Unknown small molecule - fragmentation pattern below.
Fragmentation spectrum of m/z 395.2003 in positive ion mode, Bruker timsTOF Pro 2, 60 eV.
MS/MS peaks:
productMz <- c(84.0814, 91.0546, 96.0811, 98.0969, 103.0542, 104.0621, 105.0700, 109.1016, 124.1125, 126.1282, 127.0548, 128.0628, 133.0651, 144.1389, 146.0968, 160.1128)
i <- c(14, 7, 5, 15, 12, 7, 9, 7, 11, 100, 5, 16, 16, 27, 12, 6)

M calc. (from [M+H]+): 395.2003 - 1.0073 = 394.1930 Da
Formula: C20H30N2O4S, +1.0 ppm, RDBE 7 (one of 87 candidates at 10 ppm).
Product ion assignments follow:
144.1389 C8H18NO+, loss of C12H13NO3S
133.0651 C9H9O+, loss of C11H22N2O3S
126.1282 C8H16N+, loss of C12H15NO4S
98.0969 C6H12N+, loss of C14H19NO4S
84.0814 C5H10N+, loss of C15H21NO4S; tetrahydropyridinium (piperidine type)
Match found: C20H30N2O4S / CCC1(CO)CCCN(C(=O)CCc2ccc(S(=O)(=O)NC3CC3)cc2)C1
